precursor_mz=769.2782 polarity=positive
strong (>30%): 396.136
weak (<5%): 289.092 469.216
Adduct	[2M+Na]+
Formula	C19H23N3O3S
Instrument	Bruker timsTOF Pro 2
Collision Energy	20/40/60 eV combined
Ccs	256.9
